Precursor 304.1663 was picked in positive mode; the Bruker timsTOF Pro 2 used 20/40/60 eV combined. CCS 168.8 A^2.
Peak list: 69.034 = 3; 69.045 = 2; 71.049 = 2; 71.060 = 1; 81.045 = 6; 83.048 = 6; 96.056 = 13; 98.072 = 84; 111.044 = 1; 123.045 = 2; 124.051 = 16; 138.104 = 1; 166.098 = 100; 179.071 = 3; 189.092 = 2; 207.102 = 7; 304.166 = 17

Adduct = [M+H]+
Formula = C16H21N3O3
Smiles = CCOc1ccccc1OCCCC(=O)Nc1ccnn1C
